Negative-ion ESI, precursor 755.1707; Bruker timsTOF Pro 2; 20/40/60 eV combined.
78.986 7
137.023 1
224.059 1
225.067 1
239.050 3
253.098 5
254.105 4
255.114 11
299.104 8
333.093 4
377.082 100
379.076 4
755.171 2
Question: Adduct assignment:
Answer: [2M-H]-
Question: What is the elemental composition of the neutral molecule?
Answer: C17H18N2O6S
Question: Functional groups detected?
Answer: carboxylic acid; amide; aniline nitrogen; sulfonamide; benzene ring; furan
Question: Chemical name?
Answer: 5-{[(1-methanesulfonyl-2,3-dihydro-1H-indol-5-yl)formamido]methyl}-2-methylfuran-3-carboxylic acid
Question: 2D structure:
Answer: Cc1oc(CNC(=O)c2ccc3c(c2)CCN3S(C)(=O)=O)cc1C(=O)O
